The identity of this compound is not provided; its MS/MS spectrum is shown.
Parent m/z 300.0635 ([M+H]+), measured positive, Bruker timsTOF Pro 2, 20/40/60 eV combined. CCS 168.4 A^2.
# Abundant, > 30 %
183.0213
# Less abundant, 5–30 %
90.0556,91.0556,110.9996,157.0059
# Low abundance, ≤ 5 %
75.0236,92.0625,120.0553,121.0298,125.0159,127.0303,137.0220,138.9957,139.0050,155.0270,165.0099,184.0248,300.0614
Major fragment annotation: 183.0213 C9H8ClO2+, 157.0059 C7H6ClO2+, 90.0556 C3H8NO2+. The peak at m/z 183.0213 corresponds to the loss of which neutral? C4H7NO3. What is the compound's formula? C13H14ClNO5. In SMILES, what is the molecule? CN(CC(=O)O)C(=O)Cc1cc(Cl)c2c(c1)OCCO2.
